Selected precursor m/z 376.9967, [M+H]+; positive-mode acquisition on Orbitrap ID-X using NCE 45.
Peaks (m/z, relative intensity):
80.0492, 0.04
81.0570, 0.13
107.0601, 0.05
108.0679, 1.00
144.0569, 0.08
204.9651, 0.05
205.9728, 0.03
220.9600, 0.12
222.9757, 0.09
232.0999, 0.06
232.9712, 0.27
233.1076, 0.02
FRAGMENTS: 204.9651 C10H6Br+, 108.0679 C6H8N2+, 107.0601 C6H7N2+
FORMULA: C16H13BrN2O2S
RDBE: 11
SMILES: Cc1cccc(NS(=O)(=O)c2ccc(Br)c3ccccc23)n1
